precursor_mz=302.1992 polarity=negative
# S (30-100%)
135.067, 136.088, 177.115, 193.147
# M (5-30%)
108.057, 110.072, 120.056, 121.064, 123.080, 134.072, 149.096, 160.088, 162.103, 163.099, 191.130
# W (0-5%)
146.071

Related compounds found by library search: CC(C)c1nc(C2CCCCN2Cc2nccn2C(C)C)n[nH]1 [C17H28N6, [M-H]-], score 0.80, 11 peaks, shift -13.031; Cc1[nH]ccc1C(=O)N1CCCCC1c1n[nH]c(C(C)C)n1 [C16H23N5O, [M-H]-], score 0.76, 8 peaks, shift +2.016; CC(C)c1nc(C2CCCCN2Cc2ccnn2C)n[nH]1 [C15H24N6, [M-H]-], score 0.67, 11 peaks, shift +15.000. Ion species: [M-H]-. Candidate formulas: C16H25N5O (+1.9 ppm), C16H33NS2 (+3.4 ppm), C14H30N3O2P (-3.6 ppm), C11H25F4N5 (+6.2 ppm); 8 CHNOPSFCl formulas within 10 ppm. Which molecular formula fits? C16H25N5O. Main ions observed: 193.147 C10H17N4-, 177.115 C9H13N4-, 136.088 C7H10N3-, 135.067 C6H7N4-, 120.056 C6H6N3-. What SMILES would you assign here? Cc1noc(C)c1CN1CCCCC1c1n[nH]c(C(C)C)n1. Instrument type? Bruker timsTOF Pro 2. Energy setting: 60 eV. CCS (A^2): 176.0.
